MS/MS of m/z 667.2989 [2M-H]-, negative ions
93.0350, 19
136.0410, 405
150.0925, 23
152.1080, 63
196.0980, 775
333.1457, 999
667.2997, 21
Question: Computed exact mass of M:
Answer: 334.1529
Question: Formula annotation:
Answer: C17H22N2O5
Question: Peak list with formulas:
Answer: 333.1457 C17H21N2O5-, 196.0980 C10H14NO3-, 152.1080 C9H14NO-, 136.0410 C7H6NO2-
Question: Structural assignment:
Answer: C(COc1ccc(C(N)=O)cc1)C(=O)N1CCCC(C)C1C(=O)O
Question: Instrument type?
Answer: Bruker timsTOF Pro 2
Question: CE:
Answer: stepped 20/40/60 eV
Question: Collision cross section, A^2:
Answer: 244.3
